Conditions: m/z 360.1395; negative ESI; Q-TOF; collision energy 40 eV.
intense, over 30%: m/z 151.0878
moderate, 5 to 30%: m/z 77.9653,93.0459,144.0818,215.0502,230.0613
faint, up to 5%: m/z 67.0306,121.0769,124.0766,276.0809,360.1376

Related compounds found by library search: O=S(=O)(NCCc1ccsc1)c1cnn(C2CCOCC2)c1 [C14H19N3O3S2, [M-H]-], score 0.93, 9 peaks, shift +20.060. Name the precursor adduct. [M-H]-. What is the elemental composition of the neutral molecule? C18H23N3O3S. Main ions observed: 151.0878 C8H11N2O-, 93.0459 C5H5N2-, 77.9653 NO2S-. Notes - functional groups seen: sulfonamide; benzene ring; pyrazole. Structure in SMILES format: c12ccc(C)cc1CCC2NS(=O)(=O)c1cnn(C2CCOCC2)c1. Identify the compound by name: N-(5-methyl-2,3-dihydro-1H-inden-1-yl)-1-(oxan-4-yl)-1H-pyrazole-4-sulfonamide.
